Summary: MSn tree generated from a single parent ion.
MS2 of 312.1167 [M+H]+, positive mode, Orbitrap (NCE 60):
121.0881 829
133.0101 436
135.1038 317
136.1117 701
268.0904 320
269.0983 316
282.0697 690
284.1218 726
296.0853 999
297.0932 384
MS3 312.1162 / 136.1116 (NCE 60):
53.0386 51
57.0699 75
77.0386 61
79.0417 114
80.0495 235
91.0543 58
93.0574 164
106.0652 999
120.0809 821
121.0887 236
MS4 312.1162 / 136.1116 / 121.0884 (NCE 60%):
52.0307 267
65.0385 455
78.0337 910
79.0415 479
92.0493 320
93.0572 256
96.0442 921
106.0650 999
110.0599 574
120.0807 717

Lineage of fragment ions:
C17H18N3OS+, minus C8H4N2OS gives C9H14N+, minus CH3 gives C8H11N+
Formula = C17H17N3OS
Smiles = n1ccc(C(=O)Nc2nc3ccccc3s2)cc1C(C)(C)C
